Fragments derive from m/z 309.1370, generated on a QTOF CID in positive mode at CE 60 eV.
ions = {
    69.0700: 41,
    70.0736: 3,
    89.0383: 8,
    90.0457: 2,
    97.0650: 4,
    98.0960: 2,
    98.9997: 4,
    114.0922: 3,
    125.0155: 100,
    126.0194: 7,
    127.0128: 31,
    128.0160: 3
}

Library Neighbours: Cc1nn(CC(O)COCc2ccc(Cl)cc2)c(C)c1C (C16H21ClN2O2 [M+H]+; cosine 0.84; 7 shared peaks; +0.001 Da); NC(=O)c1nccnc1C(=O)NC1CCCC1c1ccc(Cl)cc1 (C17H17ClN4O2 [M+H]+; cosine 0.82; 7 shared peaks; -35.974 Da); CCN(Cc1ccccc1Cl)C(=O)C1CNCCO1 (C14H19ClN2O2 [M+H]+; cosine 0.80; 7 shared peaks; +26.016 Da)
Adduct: [M+H]+
Neutral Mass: 308.1292
Candidate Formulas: C16H21ClN2O2 (+1.8 ppm), C14H17F5N2 (-4.8 ppm), C12H19F3N4S (+4.8 ppm), C9H15F3N8O (-7.7 ppm), C9H17F5N4O2 (+8.3 ppm); 37 CHNOPSFCl formulas within 10 ppm
Formula: C16H21ClN2O2
Rdbe: 7
Groups: amide; benzene ring; aryl chloride
Smiles: c1(CNC(=O)CCNC(=O)C2CCCC2)ccccc1Cl
